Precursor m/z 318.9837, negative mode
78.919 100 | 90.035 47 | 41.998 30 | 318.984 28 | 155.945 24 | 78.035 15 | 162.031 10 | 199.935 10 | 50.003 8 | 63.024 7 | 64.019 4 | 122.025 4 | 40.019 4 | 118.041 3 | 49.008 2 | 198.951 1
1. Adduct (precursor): [M-H]-
2. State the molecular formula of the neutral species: C12H9BrN4O2
3. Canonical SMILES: O=C(NNC(=O)c1cncc(Br)c1)c1cccnc1
4. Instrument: Orbitrap ID-X, MSn scans merged into one pseudo-MS2
5. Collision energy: NCE 20/40/45/60 merged
